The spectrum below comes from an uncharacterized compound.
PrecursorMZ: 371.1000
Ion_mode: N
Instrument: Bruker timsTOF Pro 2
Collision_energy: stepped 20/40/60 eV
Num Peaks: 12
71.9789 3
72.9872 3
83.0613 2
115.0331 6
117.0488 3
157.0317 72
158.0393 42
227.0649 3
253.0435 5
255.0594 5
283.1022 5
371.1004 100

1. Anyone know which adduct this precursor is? [M-H]-
2. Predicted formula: C15H18F2N4O3S
3. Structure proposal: CCCn1c(O)nnc1SC(C)C(=O)Nc1ccc(OC(F)F)cc1
4. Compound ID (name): N-[4-(difluoromethoxy)phenyl]-2-[(5-hydroxy-4-propyl-4H-1,2,4-triazol-3-yl)sulfanyl]propanamide
